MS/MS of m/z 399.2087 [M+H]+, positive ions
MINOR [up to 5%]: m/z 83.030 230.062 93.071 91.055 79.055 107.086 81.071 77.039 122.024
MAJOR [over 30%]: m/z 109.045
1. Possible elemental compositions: C23H27FN2O3 (+2.1 ppm), C28H27FO (-8.0 ppm), C21H26F4N2O (+8.3 ppm); 81 CHNOPSFCl formulas within 10 ppm
2. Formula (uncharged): C23H27FN2O3
3. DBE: 11
4. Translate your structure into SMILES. O=C(NC1CCOC2(CCCCC2)C1)c1cccnc1OCc1ccccc1F
5. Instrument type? Bruker timsTOF Pro 2
6. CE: 60 eV
7. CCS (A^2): 193.3
